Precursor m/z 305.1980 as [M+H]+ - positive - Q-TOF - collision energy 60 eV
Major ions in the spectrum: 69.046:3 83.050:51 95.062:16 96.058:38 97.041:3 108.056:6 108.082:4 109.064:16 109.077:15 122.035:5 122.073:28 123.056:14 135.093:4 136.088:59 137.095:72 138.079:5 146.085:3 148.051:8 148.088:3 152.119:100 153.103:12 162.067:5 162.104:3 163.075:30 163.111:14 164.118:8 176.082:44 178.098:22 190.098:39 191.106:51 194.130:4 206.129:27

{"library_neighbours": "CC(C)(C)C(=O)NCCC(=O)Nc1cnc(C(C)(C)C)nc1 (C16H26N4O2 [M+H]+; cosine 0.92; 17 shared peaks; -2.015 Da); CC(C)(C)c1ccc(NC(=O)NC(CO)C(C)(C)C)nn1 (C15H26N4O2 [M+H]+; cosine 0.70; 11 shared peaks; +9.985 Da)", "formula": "C16H24N4O2", "smiles": "CC1CC1C(=O)NCCC(=O)Nc1cnc(C(C)(C)C)nc1"}
